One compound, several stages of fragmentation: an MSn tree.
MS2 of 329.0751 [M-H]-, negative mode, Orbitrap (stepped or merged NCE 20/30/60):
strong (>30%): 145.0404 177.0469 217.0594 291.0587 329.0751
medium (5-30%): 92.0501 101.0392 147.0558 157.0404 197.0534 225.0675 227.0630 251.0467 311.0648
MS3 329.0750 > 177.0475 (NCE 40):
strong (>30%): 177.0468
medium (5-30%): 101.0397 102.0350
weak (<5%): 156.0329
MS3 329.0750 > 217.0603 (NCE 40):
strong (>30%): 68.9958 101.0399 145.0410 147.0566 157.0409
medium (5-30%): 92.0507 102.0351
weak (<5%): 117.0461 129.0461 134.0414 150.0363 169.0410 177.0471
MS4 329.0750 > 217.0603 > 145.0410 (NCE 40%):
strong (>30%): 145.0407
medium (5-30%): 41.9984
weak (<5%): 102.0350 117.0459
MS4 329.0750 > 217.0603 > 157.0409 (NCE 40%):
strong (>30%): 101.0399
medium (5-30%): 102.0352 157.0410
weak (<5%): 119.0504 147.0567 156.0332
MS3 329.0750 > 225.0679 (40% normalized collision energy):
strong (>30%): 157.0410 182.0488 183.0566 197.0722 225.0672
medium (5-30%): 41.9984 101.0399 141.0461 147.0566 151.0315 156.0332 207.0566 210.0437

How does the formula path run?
C14H12F3N2O4- -(C5H6F2O3)-> C9H6FN2O-
C14H12F3N2O4- -(C5H4O3)-> C9H8F3N2O- -(CH3F3)-> C8H5N2O-
C14H12F3N2O4- -(C5H4O3)-> C9H8F3N2O- -(F3H3)-> C9H5N2O-
FORMULA	C14H13F3N2O4
SMILES	O=C(NCC(F)(F)F)c1ccccc1NC(=O)C1CC1C(=O)O
